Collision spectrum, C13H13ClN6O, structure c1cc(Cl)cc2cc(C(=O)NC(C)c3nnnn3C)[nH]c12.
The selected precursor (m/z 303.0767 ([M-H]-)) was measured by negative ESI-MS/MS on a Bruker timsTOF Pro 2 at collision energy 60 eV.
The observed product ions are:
mz: 114.0348 139.0306 149.0041 150.0115 175.0071 244.0278 245.0400
intensity: 66 34 19 100 84 15 2
label: [C8H4N-] [C9H3N2-] [C8H4ClN-] [C8H5ClN-] [C9H4ClN2-] - -
CCS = 170.6
